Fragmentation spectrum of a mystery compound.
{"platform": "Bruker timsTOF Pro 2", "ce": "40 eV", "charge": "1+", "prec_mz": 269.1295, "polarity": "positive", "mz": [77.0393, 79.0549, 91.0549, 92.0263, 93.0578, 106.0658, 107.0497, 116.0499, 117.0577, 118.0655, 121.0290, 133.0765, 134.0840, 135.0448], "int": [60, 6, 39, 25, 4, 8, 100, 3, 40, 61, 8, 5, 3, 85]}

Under [M+H]+, neutral M equals 269.1295 - 1.0073 = 268.1222 Da.
Entry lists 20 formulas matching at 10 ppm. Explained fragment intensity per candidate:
C13H17FN2O3 -0.4 ppm, 100%
C16H16N2O2 +3.9 ppm, 100%
C11H17ClN6 +7.1 ppm, 79%
C13H20N2O2S -8.7 ppm, 100%
C9H13FN8O +9.7 ppm, 79%
Result: C16H16N2O2 (+3.9 ppm, RDBE 10). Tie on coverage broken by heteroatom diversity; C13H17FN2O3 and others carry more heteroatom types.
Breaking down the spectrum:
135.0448 C8H7O2+, loss of C8H10N2; methylenedioxybenzyl or methoxybenzoyl
121.0290 C7H5O2+, loss of C9H12N2
118.0655 C8H8N+, loss of C8H9NO2
117.0577 C8H7N+, loss of C8H10NO2
107.0497 C7H7O+, loss of C9H10N2O
106.0658 C7H8N+, loss of C9H9NO2
92.0263 C6H4O+, loss of C10H13N2O
91.0549 C7H7+, loss of C9H10N2O2
77.0393 C6H5+, loss of C10H12N2O2; phenyl
Pieces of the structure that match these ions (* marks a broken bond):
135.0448 *C(=O)c1cccc(OC)c1
121.0290 *Oc1cccc(C(*)=O)c1
118.0655 *C1CC1c1cccnc1
117.0577 *C1CC1c1cccnc1
Compound: COc1cccc(C(=O)NC2CC2c2cccnc2)c1; Formula: C16H16N2O2
